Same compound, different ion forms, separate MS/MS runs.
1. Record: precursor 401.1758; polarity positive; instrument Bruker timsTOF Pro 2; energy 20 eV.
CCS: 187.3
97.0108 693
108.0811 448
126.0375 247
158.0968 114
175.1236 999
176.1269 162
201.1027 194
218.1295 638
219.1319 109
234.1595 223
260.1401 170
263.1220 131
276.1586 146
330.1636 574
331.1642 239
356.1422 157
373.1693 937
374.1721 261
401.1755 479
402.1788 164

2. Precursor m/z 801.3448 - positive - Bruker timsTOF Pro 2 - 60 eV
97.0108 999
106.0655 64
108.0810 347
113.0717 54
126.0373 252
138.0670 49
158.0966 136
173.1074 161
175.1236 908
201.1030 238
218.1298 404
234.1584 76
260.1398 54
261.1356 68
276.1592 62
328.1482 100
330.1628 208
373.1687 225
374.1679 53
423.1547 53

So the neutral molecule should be 400.1685 from 401.1758 as [M+H]+, 400.1688 from 801.3448 as [2M+H]+.
1. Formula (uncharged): C19H24N6O2S
2. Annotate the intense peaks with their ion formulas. from the [M+H]+ precursor, 263.1220 C14H19N2OS+; 158.0968 C11H12N+; 126.0375 C6H8NS+; 108.0811 C7H10N+; 97.0108 C5H5S+
3. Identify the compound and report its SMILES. CC(=O)N(Cc1ccsc1)C1CC12CCN(C(=O)C1(n3cnnn3)CC1)CC2
